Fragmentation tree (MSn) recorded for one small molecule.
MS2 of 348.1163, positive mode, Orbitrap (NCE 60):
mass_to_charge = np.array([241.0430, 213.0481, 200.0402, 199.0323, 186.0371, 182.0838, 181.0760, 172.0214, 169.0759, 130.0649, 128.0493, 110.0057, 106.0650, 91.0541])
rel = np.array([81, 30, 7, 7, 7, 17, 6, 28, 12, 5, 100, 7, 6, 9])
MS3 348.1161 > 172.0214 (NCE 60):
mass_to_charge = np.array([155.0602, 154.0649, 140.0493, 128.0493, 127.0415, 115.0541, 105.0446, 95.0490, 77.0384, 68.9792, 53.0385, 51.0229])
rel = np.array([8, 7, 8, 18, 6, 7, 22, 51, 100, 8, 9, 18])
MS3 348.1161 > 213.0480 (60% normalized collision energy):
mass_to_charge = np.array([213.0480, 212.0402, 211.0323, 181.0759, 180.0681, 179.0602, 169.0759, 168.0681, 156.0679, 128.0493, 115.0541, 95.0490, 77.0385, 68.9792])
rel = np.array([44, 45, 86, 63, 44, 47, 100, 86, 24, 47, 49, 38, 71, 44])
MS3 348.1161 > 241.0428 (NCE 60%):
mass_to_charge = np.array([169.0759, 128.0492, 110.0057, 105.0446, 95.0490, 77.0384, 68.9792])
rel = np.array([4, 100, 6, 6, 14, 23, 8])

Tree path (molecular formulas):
C20H18N3OS+ -(C8H9NO)-> C12H9N2S+
C20H18N3OS+ -(C7H9N)-> C13H9N2OS+
adduct: [M+H]+
formula: C20H17N3OS
smiles: Cc1ccccc1NC(=O)c1cc2c(C)nn(-c3ccccc3)c2s1
